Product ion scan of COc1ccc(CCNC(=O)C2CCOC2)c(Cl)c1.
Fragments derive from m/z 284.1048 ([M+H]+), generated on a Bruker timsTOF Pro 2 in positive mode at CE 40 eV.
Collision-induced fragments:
strong (>30%): 134.073 169.042 [C9H10ClO+]
medium (5-30%): 103.055 [C8H7+] 118.042 133.065 [C9H9O+] 154.019 [C8H7ClO+]
weak (<5%): 71.049 [C4H7O+] 77.039 [C6H5+] 79.054 [C6H7+] 90.046 [C7H6+] 105.070 [C8H9+] 119.049 [C8H7O+] 139.032 [C8H8Cl+]
